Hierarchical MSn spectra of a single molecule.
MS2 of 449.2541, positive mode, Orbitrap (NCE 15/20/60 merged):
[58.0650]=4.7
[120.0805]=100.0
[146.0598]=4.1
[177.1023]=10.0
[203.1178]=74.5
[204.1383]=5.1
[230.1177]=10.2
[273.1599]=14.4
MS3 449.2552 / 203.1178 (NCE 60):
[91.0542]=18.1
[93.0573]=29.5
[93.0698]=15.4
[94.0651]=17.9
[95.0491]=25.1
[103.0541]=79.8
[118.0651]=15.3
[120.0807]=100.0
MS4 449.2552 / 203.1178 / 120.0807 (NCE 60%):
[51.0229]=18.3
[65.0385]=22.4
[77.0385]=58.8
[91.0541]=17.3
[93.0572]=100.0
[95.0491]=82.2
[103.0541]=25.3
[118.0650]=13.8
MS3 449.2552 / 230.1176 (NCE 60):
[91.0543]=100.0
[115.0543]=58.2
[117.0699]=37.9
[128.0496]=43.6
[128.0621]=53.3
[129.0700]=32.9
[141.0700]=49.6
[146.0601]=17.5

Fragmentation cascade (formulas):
C26H33N4O3+, minus C14H18N2O2 gives C12H15N2O+, minus C4H5NO gives C8H10N+
C26H33N4O3+, minus C12H17N3O gives C14H16NO2+
Which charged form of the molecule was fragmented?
[M+H]+
Formula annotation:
C26H32N4O3
Elucidated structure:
CC(NC(=O)N1CC(c2ccccc2)C2COCCC21)c1ccc(NC(=O)NC2CC2)cc1
